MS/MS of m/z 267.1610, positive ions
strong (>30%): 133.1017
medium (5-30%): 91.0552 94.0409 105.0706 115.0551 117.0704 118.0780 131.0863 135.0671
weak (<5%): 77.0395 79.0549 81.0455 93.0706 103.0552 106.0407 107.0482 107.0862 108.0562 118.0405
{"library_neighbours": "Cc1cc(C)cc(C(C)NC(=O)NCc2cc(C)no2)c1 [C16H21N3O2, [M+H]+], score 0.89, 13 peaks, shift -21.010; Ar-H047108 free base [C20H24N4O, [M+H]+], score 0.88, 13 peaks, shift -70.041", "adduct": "[M+H]+", "neutral_mass": "266.1531", "formula": "C16H18N4", "diagnostic_ions": "91.0552 = benzyl/tropylium", "smiles": "Cc1ccc(C(C)N(C)c2cnc(C#N)cn2)c(C)c1", "name": "5-{[1-(2,4-dimethylphenyl)ethyl](methyl)amino}pyrazine-2-carbonitrile", "instrument": "Bruker timsTOF Pro 2", "collision_energy": "40 eV", "ccs": "167.7"}
